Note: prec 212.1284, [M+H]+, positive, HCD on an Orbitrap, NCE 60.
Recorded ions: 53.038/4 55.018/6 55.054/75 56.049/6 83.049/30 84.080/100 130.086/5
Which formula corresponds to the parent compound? C11H17NO3
Suggested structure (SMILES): C1(C)CC1C(=O)N1CCCCC1C(=O)O
